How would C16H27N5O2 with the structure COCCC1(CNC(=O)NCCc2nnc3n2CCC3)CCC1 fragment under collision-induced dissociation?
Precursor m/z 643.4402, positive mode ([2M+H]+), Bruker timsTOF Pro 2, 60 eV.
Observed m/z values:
HIGH, 30-100%: 179.0932 [C8H11N4O+]
MID, 5-30%: 144.1403 153.1136 [C7H13N4+]
LOW, 0-5%: 95.0860 [C7H11+]
